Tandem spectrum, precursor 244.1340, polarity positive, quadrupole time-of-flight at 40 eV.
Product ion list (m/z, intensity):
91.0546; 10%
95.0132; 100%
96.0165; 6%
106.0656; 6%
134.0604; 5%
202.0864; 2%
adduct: [M+H]+
formula: C15H17NO2
smiles: CC(C)c1cccc(C)c1NC(=O)c1ccoc1
